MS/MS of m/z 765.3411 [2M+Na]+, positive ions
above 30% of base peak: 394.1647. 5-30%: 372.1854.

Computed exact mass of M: 371.1758
Formula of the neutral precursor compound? C19H22FN5O2
Instrument: Bruker timsTOF Pro 2
Which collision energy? stepped 20/40/60 eV
Collision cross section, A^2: 261.4
